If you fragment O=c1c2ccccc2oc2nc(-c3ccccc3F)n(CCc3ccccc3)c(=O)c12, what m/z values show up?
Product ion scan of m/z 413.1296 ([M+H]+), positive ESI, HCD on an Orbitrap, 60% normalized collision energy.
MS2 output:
big peaks (30-100%):
105.0695
mid-size peaks (5-30%):
79.0538; 103.0538
small peaks (0-5%):
95.0487; 309.0672
